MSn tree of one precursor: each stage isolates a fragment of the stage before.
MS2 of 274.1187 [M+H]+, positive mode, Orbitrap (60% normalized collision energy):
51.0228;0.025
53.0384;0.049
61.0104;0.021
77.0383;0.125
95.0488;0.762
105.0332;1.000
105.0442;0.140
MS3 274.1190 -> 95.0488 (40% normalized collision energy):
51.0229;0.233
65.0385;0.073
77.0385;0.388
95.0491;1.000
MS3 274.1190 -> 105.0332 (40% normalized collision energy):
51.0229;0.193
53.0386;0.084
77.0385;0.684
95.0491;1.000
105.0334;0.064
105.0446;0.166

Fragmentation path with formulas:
C14H16N3O3+ -(C8H9N3O2)-> C6H7O+
C14H16N3O3+ -(C7H11N3O2)-> C7H5O+
1. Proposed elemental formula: C14H15N3O3
2. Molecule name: 5-(1-benzoylpiperidin-4-yl)-1,3,4-oxadiazol-2-ol
3. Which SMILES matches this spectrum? O=C(c1ccccc1)N1CCC(c2n[nH]c(=O)o2)CC1
